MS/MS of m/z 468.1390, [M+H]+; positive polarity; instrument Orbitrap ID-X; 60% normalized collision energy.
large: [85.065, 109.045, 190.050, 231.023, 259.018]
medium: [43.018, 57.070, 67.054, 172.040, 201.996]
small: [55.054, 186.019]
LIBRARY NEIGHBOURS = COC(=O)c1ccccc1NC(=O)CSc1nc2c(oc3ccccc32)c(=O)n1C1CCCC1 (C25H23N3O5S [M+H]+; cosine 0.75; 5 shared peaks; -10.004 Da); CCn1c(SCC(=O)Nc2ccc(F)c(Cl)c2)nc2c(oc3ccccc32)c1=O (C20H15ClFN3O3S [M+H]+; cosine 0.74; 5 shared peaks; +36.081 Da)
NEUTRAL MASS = 467.1315
CANDIDATE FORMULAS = C24H22FN3O4S (+0.5 ppm), C14H28F2N3O8PS (+3.1 ppm), C17H25ClF2N5O4P (+3.5 ppm); 154 CHNOPSFCl formulas within 5 ppm
FORMULA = C24H22FN3O4S
PRECURSOR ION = C24H23FN3O4S+
SMILES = S(CC(=O)NCc1ccc(F)cc1)c1nc2c(oc3ccccc32)c(=O)n1CC1CCCO1
